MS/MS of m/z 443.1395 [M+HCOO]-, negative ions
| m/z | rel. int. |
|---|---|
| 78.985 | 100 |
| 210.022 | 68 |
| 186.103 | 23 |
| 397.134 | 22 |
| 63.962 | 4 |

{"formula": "C20H22N4O3S", "precursor_ion": "C21H23N4O5S-", "fragments": "397.134 C20H21N4O3S-; 210.022 C9H8NO3S-; 186.103 C11H12N3-; 78.985 CH3O2S-; 63.962 O2S-", "smiles": "Cc1nn(C)c(NC(=O)Nc2ccc(CS(C)(=O)=O)cc2)c1-c1ccccc1", "instrument": "Orbitrap ID-X", "collision_energy": "NCE 20"}
